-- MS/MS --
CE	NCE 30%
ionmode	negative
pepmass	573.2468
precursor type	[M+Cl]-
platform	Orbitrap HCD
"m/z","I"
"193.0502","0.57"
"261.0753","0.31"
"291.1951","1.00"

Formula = C28H42O10
Rdbe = 8
